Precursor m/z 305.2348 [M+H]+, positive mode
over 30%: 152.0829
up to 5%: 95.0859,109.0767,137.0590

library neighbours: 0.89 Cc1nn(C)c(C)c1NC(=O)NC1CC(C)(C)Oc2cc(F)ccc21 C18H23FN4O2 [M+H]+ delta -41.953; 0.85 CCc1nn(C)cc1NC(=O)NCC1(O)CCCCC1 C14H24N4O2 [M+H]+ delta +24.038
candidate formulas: C14H29FN4O2 (+0.2 ppm), C16H33ClN2O (-2.0 ppm), C17H28N4O (+4.0 ppm); 8 CHNOPSFCl formulas within 10 ppm
formula: C17H28N4O
precursor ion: C17H29N4O+
smiles: Cc1nn(C)c(C)c1NC(=O)N1CCCC1C1CCCCC1
name: 2-cyclohexyl-N-(1,3,5-trimethyl-1H-pyrazol-4-yl)pyrrolidine-1-carboxamide
instrument: Bruker timsTOF Pro 2
collision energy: 40 eV
